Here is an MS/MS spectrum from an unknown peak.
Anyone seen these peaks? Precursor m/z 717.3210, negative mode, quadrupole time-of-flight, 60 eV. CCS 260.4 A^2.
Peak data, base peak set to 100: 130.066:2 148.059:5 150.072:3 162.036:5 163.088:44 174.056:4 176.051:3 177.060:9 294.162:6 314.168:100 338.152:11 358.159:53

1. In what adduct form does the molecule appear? [2M-H]-
2. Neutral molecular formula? C19H22FN3O3
3. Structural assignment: Cc1nn(C)c(C)c1C(C)C(=O)N1CCc2c(F)ccc(C(=O)O)c2C1
4. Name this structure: 5-fluoro-2-[2-(1,3,5-trimethyl-1H-pyrazol-4-yl)propanoyl]-1,2,3,4-tetrahydroisoquinoline-8-carboxylic acid
